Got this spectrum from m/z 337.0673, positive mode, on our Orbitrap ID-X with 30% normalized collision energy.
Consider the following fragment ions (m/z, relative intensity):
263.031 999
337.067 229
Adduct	[M+H]+
Neutral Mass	336.0602
Candidate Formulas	C15H16N2O3S2 (-0.6 ppm), C9H15F3N2O6S (-0.8 ppm), C13H16ClF2N2O2P (-1.7 ppm), C11H20F3O2PS2 (+1.7 ppm); 56 CHNOPSFCl formulas within 5 ppm
Formula	C15H16N2O3S2
Fragments	263.031 C12H11N2OS2+
Rdbe	9
Groups	ester; ketone; thioether; thiophene; pyrimidine
Smiles	CC(=O)CSc1ncnc2sc3c(c12)C(C(=O)OCC)CC3
